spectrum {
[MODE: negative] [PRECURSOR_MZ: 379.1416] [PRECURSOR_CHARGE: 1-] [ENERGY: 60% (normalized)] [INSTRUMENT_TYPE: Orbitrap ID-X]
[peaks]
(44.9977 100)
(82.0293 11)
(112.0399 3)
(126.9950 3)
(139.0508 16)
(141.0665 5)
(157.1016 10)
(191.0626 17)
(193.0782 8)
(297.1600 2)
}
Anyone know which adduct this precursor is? [M+HCOO]-. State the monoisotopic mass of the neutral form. 334.1448. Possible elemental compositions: C16H27FO2S2 (-0.8 ppm), C18H23ClN2O2 (-4.2 ppm), C10H24ClFN4O5 (+4.4 ppm); 30 CHNOPSFCl formulas within 5 ppm. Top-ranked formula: C18H23ClN2O2. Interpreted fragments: 191.0626 C12H12Cl-, 139.0508 C6H7N2O2-, 82.0293 C4H4NO-. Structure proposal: O=C1CCC(C(=O)NCC2(c3ccc(Cl)cc3)CCCCC2)N1.
